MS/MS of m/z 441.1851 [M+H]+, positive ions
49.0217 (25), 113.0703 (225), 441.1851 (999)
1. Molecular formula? C24H26ClFN4O
2. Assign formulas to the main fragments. 113.0703 C5H9N2O+
3. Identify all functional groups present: tertiary amine, urea, benzene ring, indole, piperidine, aryl fluoride, aryl chloride
4. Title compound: Sertindole
5. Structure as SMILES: O=C1NCCN1CCN1CCC(c2cn(-c3ccc(F)cc3)c3ccc(Cl)cc23)CC1
6. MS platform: Orbitrap ID-X
7. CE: NCE 20%
